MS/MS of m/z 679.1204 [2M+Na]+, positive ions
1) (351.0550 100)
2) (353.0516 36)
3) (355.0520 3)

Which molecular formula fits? C14H17ClN2O3S
Anyone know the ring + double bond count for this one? 7
Which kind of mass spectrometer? Bruker timsTOF Pro 2
CE: 40 eV
Collision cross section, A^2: 253.5
